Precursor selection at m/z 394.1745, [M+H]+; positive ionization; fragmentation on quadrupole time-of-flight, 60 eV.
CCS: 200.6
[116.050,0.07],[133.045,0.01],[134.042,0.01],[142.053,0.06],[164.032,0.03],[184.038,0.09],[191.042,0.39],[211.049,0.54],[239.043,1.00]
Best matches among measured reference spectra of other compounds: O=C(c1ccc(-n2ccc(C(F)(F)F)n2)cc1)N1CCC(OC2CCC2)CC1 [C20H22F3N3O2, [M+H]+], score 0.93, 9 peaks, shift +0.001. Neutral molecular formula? C20H22F3N3O2. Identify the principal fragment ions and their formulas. 239.043 C11H6F3N2O+; 211.049 C10H6F3N2+. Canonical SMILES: FC(F)(F)c1ccn(-c2ccc(C(=O)N3CCC4(CCOCC4)CC3)cc2)n1.
